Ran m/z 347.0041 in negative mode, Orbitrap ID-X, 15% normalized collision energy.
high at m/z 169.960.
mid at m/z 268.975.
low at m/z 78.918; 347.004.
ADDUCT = [M-H]-
FORMULA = C15H13BrN2O3
PRECURSOR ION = C15H12BrN2O3-
DIAGNOSTIC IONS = 78.918 = bromide
SMILES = c1cc(Br)ccc1N1C(=O)CC(NCc2ccco2)C1=O
